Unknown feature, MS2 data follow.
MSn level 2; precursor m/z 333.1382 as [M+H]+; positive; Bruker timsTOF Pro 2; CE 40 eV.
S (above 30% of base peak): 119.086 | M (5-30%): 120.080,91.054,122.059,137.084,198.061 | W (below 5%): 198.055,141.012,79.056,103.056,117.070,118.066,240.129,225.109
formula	C16H20N4O2S
smiles	Cc1cccc(C)c1CN(C)C(=O)NCc1nc(C(N)=O)cs1
